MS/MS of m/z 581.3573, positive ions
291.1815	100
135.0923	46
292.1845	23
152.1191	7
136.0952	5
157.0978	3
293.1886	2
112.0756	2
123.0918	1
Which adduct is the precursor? [2M+H]+. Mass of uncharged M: 290.1743. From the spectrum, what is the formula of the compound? C15H22N4O2. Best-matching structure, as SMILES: CC1CC(=O)NC(C(=O)NCc2[nH]nc3c2CCCC3)C1. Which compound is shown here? (2S,4S)-4-methyl-6-oxo-N-[(4,5,6,7-tetrahydro-2H-indazol-3-yl)methyl]piperidine-2-carboxamide. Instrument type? Bruker timsTOF Pro 2. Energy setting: stepped 20/40/60 eV. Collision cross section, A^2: 230.4.
